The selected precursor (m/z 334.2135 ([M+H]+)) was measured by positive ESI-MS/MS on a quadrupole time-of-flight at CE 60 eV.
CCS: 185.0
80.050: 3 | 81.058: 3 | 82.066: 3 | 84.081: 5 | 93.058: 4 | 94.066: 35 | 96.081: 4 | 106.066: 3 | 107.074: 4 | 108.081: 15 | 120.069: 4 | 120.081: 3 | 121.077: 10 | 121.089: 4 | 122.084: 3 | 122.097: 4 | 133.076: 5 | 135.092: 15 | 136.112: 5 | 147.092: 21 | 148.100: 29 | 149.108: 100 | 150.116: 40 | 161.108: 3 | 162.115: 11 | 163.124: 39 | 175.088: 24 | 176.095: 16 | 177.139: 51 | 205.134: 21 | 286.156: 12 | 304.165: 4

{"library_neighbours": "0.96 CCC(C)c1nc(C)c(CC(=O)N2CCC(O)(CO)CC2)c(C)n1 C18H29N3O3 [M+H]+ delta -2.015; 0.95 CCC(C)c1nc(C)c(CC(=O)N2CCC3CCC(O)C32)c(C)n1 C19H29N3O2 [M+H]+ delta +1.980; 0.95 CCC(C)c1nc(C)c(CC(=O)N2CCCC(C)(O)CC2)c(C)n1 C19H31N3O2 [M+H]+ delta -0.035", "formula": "C18H27N3O3", "fragments": "177.139 C11H17N2+, 150.116 C9H14N2+, 149.108 C9H13N2+", "rdbe": "7", "groups": "carboxylic acid; amide; pyrrolidine; pyrimidine", "smiles": "CCC(C)c1nc(C)c(CC(=O)N2CCC(C)(C(=O)O)C2)c(C)n1", "name": "1-{2-[2-(butan-2-yl)-4,6-dimethylpyrimidin-5-yl]acetyl}-3-methylpyrrolidine-3-carboxylic acid"}
